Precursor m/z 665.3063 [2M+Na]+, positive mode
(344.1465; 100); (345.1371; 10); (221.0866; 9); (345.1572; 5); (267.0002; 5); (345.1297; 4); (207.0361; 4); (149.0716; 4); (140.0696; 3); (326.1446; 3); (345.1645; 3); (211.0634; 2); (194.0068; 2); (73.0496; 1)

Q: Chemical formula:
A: C18H19N5O
Q: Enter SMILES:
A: C(Nc1ccccc1)C(C)NC(=O)c1cc(-n2cccn2)ccn1
Q: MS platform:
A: Bruker timsTOF Pro 2
Q: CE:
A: 60 eV
Q: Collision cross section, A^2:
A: 235.2
